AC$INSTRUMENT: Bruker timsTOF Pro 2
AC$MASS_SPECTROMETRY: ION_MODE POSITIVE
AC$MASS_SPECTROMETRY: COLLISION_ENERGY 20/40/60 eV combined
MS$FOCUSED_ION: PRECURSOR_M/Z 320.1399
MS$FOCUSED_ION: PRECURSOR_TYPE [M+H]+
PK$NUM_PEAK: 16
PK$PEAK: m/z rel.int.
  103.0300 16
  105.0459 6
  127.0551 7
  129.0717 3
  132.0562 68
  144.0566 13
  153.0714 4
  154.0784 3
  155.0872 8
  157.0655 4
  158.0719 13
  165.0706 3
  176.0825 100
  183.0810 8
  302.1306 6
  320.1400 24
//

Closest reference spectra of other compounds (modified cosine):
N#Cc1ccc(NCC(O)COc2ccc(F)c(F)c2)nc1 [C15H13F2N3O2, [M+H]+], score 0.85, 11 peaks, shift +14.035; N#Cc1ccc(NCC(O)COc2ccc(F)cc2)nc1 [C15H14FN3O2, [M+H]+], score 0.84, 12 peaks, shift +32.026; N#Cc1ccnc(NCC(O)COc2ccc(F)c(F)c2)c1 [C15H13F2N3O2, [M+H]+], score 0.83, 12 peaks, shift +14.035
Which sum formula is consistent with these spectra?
C19H17N3O2
Identify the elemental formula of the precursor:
C19H18N3O2+
What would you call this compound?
6-{[2-hydroxy-3-(naphthalen-1-yloxy)propyl]amino}pyridine-3-carbonitrile
What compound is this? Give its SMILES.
N#Cc1ccc(NCC(O)COc2cccc3ccccc23)nc1
